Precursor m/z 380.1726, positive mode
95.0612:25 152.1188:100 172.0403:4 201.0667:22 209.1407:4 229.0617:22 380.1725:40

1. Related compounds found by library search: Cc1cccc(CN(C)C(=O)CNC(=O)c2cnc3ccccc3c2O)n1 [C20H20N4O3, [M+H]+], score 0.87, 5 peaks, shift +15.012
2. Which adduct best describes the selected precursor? [M+H]+
3. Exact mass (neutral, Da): 379.1644
4. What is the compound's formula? C20H21N5O3
5. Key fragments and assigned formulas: 229.0617 C12H9N2O3+; 152.1188 C8H14N3+; 95.0612 C5H7N2+
6. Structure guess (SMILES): Cn1ccnc1CN(C(=O)CNC(=O)c1cnc2ccccc2c1O)C1CC1
7. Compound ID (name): N-cyclopropyl-2-[(4-hydroxyquinolin-3-yl)formamido]-N-[(1-methyl-1H-imidazol-2-yl)methyl]acetamide
8. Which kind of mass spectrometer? Bruker timsTOF Pro 2
9. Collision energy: 20 eV
10. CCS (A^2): 191.4
